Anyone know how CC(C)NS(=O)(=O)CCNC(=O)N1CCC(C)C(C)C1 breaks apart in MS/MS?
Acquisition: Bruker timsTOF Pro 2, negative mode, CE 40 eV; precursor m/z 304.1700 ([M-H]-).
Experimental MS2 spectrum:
64.9712   7.3 HO2S-, 78.9860   5.9 CH3O2S-, 93.9974   23.2 CH4NO2S-, 103.0102   6.0 C3H5NOS-, 105.9971   25.4 C2H4NO2S-, 121.0199   63.6 C3H7NO2S-, 122.0278   37.7 C3H8NO2S-, 136.0435   100.0 C4H10NO2S-
Collision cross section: 173.7
